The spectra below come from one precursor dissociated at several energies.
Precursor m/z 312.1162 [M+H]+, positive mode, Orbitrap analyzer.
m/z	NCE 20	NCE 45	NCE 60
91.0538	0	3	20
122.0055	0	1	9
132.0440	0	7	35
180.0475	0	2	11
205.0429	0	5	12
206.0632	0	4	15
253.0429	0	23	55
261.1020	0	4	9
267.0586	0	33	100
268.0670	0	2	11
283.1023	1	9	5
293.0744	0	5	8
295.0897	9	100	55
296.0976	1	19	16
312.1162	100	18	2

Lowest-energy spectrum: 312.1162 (C17H18N3OS+) on top. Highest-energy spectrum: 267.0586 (C15H11N2OS+) on top.
Provide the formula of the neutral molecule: C17H17N3OS. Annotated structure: Nn1c(Cc2ccccc2)nc2sc3c(c2c1=O)CCCC3.
